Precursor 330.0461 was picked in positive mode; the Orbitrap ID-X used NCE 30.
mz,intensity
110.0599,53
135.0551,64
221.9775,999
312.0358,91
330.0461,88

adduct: [M+H]+
formula: C16H12ClN3OS
fragments: 312.0358 C16H11ClN3S+, 221.9775 C10H5ClNOS+, 135.0551 C7H7N2O+
smiles: c1ccnc(CNC(=O)c2sc(Cl)nc2-c2ccccc2)c1
